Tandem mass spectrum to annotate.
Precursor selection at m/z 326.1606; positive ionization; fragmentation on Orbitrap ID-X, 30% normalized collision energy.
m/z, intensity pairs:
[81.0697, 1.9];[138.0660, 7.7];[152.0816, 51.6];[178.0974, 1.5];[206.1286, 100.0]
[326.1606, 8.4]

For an [M+H]+ ion, the uncharged species has mass 326.1606 - 1.0073 = 325.1533 Da.
15 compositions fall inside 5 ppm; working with C17H19N5O2 (-1.7 ppm; RDBE 11).
Assign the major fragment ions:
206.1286 C11H16N3O+, loss of C6H4N2O
152.0816 C7H10N3O+, loss of C10H10N2O
138.0660 C6H8N3O+, loss of C11H12N2O
Which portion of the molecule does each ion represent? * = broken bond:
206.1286 *CC1CCCN(c2cc(OC)ncn2)C1
All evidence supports C17H19N5O2 with the connectivity COc1cc(N2CCCC(COc3cc(C#N)ccn3)C2)ncn1.
